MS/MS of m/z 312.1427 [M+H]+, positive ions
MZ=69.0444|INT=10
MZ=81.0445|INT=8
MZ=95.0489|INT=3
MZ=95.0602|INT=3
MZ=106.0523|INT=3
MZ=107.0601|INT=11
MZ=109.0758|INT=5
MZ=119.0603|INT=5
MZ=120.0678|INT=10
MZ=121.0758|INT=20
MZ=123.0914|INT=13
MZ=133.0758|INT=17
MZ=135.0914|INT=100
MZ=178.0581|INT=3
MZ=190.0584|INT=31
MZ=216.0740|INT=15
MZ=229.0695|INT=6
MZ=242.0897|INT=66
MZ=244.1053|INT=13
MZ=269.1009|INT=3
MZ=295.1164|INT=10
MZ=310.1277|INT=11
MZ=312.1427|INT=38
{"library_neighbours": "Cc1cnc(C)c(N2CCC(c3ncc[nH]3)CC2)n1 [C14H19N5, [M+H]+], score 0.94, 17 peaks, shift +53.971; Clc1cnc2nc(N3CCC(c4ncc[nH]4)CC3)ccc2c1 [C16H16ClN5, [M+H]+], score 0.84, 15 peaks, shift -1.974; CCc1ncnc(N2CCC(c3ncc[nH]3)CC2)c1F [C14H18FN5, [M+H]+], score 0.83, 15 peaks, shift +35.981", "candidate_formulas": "C14H16F3N5 (-1.1 ppm), C11H23ClFN5S (+2.4 ppm), C13H23F2NO3S (-4.0 ppm); 13 CHNOPSFCl formulas within 5 ppm", "formula": "C14H16F3N5", "smiles": "Cc1cc(C(F)(F)F)nc(N2CCC(c3ncc[nH]3)CC2)n1", "instrument": "Orbitrap ID-X", "collision_energy": "NCE 45%"}
